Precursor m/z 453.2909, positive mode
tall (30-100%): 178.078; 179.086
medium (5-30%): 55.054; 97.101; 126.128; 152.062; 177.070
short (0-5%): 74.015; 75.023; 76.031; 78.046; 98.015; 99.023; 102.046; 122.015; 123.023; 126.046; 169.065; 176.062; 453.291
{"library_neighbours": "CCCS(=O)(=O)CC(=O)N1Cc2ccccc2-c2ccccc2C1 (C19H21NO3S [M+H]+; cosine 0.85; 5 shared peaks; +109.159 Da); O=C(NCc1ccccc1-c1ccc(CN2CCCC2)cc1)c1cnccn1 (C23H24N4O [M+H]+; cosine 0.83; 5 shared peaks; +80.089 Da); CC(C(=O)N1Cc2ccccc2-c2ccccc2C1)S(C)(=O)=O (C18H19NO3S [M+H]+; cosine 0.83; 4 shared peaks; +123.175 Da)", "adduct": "[M+H]+", "formula": "C31H36N2O", "class": "Benzenoids > Fluorenes", "smiles": "Cc1cc(C)c(NC(=O)N(Cc2ccc3c(c2)Cc2ccccc2-3)C2CCCCCC2)c(C)c1", "instrument": "Orbitrap ID-X, MSn scans merged into one pseudo-MS2", "collision_energy": "NCE 20/30/40/60 merged"}
